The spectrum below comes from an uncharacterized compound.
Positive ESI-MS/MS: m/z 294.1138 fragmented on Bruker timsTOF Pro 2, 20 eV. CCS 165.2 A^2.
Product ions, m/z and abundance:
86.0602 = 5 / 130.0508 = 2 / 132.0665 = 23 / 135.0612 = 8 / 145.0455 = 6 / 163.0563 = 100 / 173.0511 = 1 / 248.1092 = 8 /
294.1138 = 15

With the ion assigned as [M+H]+, the free molecule has mass 294.1138 - 1.0073 = 293.1065.
Taking C15H16FNO4 from the 30 candidates at 10 ppm (+0.6 ppm error, RDBE 8).
With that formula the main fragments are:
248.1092 C14H15FNO2+, loss of formic acid (or H2O + CO) (CH2O2)
163.0563 C10H8FO+, loss of C5H9NO3
145.0455 C10H6F+, loss of C5H11NO4
135.0612 C9H8F+, loss of C6H9NO4
132.0665 C5H10NO3+, loss of C10H7FO
86.0602 C4H8NO+, loss of C11H9FO3
In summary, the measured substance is O=C(O)C1CN(C(=O)C2CC2c2cccc(F)c2)CCO1, of composition C15H16FNO4.
